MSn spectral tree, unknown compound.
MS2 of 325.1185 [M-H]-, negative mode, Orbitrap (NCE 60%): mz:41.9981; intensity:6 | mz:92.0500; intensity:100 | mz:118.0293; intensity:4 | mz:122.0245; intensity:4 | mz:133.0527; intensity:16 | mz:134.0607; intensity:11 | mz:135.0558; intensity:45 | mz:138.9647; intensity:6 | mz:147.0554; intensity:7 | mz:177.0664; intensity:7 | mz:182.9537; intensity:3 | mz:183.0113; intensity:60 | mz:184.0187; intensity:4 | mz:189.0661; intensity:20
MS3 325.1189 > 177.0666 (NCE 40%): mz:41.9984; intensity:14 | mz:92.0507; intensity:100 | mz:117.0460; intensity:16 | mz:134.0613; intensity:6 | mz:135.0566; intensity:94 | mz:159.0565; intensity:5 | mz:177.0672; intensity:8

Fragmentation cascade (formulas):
C18H17N2O4- -(C9H8O2)-> C9H9N2O2-
{"formula": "C18H18N2O4", "smiles": "CC(=O)Nc1ccc(C(=O)NCCc2ccc(C(=O)O)cc2)cc1"}
